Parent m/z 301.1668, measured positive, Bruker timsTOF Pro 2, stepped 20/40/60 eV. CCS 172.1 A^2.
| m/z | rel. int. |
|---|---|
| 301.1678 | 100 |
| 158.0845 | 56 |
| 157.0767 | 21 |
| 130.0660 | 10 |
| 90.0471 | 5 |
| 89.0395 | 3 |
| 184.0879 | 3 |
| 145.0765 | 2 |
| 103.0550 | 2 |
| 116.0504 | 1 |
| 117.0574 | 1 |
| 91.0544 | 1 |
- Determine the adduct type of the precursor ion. [M+H]+
- MolecularFormula: C16H20N4O2
- Report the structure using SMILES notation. COC1CC(C(N)=O)N(Cc2ccc(-n3ccnc3)cc2)C1
